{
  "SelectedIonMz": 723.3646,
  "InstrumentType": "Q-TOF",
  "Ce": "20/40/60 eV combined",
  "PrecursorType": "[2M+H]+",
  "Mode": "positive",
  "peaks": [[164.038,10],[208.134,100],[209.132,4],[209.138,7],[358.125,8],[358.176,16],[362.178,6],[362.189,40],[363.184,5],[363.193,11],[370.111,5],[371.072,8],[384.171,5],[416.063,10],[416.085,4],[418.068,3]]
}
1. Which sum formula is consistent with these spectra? C19H24FN3O3
2. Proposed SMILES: NC(=O)c1cc(NC(=O)C2CCCCC2C(=O)N2CCCC2)ccc1F
